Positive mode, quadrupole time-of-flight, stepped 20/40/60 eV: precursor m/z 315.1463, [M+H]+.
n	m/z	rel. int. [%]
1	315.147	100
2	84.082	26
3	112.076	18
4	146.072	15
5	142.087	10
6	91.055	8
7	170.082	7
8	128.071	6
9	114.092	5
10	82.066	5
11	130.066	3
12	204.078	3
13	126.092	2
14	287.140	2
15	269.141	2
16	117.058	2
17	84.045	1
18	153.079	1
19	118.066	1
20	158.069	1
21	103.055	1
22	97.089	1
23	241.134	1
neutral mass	314.1379
candidate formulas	C13H27FO3S2 (+1.5 ppm), C16H18N4O3 (+3.6 ppm), C14H15FN8 (-4.3 ppm); 39 CHNOPSFCl formulas within 10 ppm
formula	C16H18N4O3
diagnostic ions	84.082 = tetrahydropyridinium (piperidine type)
smiles	O=C(O)C1CCCCN1C(=O)Cn1cc(-c2ccccc2)nn1
